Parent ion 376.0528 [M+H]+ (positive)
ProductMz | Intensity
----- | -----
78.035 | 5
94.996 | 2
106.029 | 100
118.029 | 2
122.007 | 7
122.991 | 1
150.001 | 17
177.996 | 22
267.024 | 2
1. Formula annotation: C17H14ClN3O3S
2. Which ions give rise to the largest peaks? 177.996 C8H4NO2S+, 150.001 C7H4NOS+, 122.007 C6H4NS+
3. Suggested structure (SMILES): c1cc(C(=O)N(C)C)cc(NC(=O)c2csc(-c3ccco3)n2)c1Cl
4. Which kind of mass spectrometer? Bruker timsTOF Pro 2
5. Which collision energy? 60 eV
6. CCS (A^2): 189.5
